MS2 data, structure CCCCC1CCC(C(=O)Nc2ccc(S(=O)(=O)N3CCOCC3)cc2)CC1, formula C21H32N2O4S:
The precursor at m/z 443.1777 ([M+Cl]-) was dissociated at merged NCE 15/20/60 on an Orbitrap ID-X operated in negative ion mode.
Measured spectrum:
**dominant [30-100%]** 407.2002 [C21H31N2O4S-] / 257.1773
**intermediate [5-30%]** 443.1758 / 123.0318 / 122.0239 / 99.0271 [C5H7S-]
